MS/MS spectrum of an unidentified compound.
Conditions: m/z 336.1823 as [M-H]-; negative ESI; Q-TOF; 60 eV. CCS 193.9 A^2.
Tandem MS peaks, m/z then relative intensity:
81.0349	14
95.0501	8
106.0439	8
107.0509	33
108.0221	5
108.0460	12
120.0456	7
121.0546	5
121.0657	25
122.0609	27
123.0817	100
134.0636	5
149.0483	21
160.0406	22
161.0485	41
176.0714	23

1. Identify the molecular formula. C18H27NO5
2. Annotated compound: 3-ethoxy-2,2-dimethyl-1-[2-methyl-5-(propan-2-yl)furan-3-amido]cyclobutane-1-carboxylic acid
3. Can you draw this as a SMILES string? CCOC1CC(NC(=O)c2cc(C(C)C)oc2C)(C(=O)O)C1(C)C
